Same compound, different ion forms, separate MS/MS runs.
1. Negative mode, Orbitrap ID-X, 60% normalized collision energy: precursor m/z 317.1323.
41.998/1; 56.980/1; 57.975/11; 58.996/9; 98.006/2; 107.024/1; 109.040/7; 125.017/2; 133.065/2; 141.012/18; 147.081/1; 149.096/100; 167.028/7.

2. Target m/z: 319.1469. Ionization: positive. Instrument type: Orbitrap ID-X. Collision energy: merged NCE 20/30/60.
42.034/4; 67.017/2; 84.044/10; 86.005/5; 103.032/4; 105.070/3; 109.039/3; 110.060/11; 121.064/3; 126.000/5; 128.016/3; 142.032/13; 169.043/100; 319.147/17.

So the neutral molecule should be 318.1396 from 317.1323 as [M-H]-; 318.1396 from 319.1469 as [M+H]+.
1. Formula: C17H22N2O2S
2. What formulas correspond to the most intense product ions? from the [M-H]- precursor, 167.028 C7H7N2OS-; 149.096 C10H13O-; 141.012 C5H5N2OS-; 109.040 C5H5N2O-; 58.996 C2H3S-
3. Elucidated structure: Cc1ccc(C(C)C)c(OCCSc2nc(=O)cc(C)[nH]2)c1
